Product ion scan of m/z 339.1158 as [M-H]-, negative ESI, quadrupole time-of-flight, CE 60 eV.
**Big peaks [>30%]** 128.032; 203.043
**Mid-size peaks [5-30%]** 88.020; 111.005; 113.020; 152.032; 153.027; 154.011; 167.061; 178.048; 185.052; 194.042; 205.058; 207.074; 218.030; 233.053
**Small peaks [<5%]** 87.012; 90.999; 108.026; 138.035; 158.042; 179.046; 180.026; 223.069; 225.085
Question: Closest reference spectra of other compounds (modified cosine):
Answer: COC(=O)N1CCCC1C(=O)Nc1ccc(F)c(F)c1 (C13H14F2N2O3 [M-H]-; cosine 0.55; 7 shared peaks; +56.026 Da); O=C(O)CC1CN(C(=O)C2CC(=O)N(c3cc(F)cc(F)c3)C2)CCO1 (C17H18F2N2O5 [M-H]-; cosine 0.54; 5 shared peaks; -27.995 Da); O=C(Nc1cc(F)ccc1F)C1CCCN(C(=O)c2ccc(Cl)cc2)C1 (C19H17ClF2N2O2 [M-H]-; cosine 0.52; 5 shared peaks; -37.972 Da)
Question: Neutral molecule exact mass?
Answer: 340.1235
Question: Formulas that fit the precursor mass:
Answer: C16H18F2N2O4 (-1.1 ppm), C16H22Cl2N4 (+2.7 ppm), C11H21FN4O5S (+4.1 ppm), C10H22FN6O2PS (-4.7 ppm), C27H16 (-6.2 ppm); 71 CHNOPSFCl formulas within 10 ppm
Question: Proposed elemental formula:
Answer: C16H18F2N2O4
Question: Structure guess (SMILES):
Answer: CCOC(=O)c1cc(F)c(F)cc1NC(=O)C1CCN(C(C)=O)C1
